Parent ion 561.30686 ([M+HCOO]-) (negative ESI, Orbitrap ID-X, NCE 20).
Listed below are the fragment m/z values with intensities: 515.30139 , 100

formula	C30H44O7
np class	Terpenoids > Triterpenoids
smiles	CC(CC(=O)CC(C)C1CC(O)C2(C)C3=C(C(=O)CC12C)C1(C)CCC(=O)C(C)(C)C1CC3O)C(=O)O
name	Ganoderic acid A
reported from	Ganoderma lucidum, Ganoderma sinense
